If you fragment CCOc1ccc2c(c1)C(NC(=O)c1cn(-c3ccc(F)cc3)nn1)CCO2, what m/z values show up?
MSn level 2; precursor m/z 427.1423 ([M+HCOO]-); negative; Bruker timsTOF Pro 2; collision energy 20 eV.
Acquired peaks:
381.136 100 C20H18FN4O3-
353.130 33
176.039 5
162.047 6 C8H5FN3-
134.042 6
Ion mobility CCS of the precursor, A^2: 202.4
